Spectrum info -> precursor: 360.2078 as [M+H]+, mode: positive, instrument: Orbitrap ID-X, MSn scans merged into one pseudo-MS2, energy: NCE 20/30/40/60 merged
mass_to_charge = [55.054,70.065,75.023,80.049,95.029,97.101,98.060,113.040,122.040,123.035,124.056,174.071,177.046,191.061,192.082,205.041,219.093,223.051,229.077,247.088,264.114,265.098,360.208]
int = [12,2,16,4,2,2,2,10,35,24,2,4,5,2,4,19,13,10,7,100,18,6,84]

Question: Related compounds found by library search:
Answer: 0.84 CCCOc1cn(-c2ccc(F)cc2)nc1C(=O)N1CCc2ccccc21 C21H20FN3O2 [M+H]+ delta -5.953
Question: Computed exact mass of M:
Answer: 359.2009
Question: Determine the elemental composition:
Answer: C20H26FN3O2
Question: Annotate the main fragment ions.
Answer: 264.114 C13H15FN3O2+, 247.088 C13H12FN2O2+, 205.041 C10H6FN2O2+
Question: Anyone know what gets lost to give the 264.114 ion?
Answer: C7H12
Question: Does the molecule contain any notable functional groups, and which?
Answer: amide, benzene ring, pyrazole, aryl fluoride
Question: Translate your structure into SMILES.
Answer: CCCOc1cn(-c2ccc(F)cc2)nc1C(=O)NC1CCCCC1C
